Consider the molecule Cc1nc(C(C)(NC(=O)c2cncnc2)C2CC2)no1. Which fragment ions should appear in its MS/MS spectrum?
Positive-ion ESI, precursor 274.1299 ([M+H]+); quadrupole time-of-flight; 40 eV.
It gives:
strong (>30%): 124.051 97.040 107.024 92.050 163.087 81.045
medium (5-30%): 79.029 96.045 123.056 109.076 82.065 148.051
